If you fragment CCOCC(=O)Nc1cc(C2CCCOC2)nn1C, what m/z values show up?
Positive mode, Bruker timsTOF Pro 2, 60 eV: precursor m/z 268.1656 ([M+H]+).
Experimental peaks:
79.0297|20;79.0423|20;80.0500|12;92.0502|16;93.0528|11;106.0658|13;110.0717|43;119.0609|18;122.0717|100;123.0791|18;133.0766|29;136.0879|13
